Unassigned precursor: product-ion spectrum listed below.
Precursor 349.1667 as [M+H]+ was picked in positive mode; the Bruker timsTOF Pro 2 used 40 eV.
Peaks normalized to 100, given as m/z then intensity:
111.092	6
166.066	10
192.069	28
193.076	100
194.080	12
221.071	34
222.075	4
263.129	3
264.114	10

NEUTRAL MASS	348.1586
PRECURSOR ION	C20H21N4O2+
FRAGMENTS	264.114 C16H14N3O+; 263.129 C16H15N4+; 221.071 C14H9N2O+; 193.076 C13H9N2+; 192.069 C13H8N2+; 166.066 C12H8N+; 111.092 C6H11N2+
FORMULA	C20H20N4O2
RDBE	13
GROUPS	amide; lactam; aniline nitrogen; nitrile; benzene ring
NAME	4-{[3-(7-methyl-5-oxo-1,4-diazepane-1-carbonyl)phenyl]amino}benzonitrile
SMILES	CC1CC(=O)NCCN1C(=O)c1cccc(Nc2ccc(C#N)cc2)c1
